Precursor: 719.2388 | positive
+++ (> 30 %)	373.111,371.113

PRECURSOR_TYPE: [2M+Na]+
Which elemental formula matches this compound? C18H21ClN2O3
Peak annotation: 371.113 C18H21ClN2NaO3+
What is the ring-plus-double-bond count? 9
MS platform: Bruker timsTOF Pro 2
Which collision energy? 40 eV
Collision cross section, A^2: 260.4
